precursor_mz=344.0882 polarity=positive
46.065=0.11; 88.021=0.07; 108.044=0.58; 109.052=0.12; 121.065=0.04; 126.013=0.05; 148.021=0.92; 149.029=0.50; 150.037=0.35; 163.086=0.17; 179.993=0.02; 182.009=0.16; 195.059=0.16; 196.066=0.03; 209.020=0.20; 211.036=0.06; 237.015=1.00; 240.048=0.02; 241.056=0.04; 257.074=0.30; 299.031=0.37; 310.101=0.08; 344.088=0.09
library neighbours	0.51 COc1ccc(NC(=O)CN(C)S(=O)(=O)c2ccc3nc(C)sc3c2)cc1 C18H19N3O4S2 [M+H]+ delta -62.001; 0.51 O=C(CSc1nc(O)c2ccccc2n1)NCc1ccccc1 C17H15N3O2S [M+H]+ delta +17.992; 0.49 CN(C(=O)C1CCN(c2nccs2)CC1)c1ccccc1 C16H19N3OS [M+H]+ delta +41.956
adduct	[M+H]+
formula	C17H17N3OS2
smiles	CCNC(=S)Nc1ccc(OCc2nc3ccccc3s2)cc1
instrument	Orbitrap ID-X
collision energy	NCE 30
